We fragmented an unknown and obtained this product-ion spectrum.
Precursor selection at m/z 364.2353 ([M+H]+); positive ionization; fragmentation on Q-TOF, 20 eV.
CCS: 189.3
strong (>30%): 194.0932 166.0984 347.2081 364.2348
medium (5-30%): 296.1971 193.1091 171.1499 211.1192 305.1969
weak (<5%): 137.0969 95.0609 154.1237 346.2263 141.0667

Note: [M+H]+ assumed; M = 364.2353 - 1.0073 = 363.2280 Da.
Filtering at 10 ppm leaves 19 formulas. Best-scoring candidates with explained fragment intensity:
C16H34N3O4P -1.8 ppm, 95%
C18H29N5O3 +2.7 ppm, 100%
C13H30ClN9O +5.1 ppm, 96%
C16H28F3N5O +9.4 ppm, 95%
Highest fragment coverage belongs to C18H29N5O3, which deviates by +2.7 ppm and has RDBE 7.
Subformula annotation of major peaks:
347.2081 C18H27N4O3+, loss of ammonia (H3N)
296.1971 C15H26N3O3+, loss of C3H4N2
194.0932 C9H12N3O2+, loss of C9H18N2O
193.1091 C9H13N4O+, loss of C9H17NO2
166.0984 C8H12N3O+, loss of C10H18N2O2
Q: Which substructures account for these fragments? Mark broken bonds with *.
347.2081 *C(=O)CC(NC(=O)CN(C)C(=O)C(C)n1cccn1)C1CCCCC1
296.1971 *C(C)C(=O)N(C)CC(=O)NC(CC(N)=O)C1CCCCC1
194.0932 *C(=O)CN(C)C(=O)C(C)n1cccn1
166.0984 *CN(C)C(=O)C(C)n1cccn1
The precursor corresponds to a C18H29N5O3 species with structure CC(C(=O)N(C)CC(=O)NC(CC(N)=O)C1CCCCC1)n1cccn1.
